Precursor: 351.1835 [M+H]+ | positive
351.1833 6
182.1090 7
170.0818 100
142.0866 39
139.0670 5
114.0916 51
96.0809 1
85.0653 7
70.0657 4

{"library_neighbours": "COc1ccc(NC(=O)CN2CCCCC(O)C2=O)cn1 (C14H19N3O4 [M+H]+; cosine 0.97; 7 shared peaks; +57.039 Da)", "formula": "C17H23FN4O3", "fragments": "170.0818 C8H12NO3+, 142.0866 C7H12NO2+, 114.0916 C6H12NO+", "smiles": "O=C(CN1CCCCC(O)C1=O)N1CCN(c2ncccc2F)CC1", "name": "1-{2-[4-(3-fluoropyridin-2-yl)piperazin-1-yl]-2-oxoethyl}-3-hydroxyazepan-2-one", "instrument": "Bruker timsTOF Pro 2", "collision_energy": "stepped 20/40/60 eV", "ccs": "172.2"}
